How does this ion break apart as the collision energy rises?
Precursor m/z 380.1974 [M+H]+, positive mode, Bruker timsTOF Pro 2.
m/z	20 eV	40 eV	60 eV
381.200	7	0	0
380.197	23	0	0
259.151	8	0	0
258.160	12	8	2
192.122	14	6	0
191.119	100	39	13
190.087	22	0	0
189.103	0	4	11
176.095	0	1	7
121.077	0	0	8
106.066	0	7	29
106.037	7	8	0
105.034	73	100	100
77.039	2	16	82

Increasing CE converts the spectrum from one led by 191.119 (C11H15N2O+) to one led by 105.034 (C7H5O+).
Question: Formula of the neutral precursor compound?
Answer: C22H25N3O3
Question: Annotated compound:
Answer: N-[3-methyl-4-(2-oxopyrrolidin-1-yl)phenyl]-4-(phenylformamido)butanamide
Question: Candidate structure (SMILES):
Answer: Cc1cc(NC(=O)CCCNC(=O)c2ccccc2)ccc1N1CCCC1=O
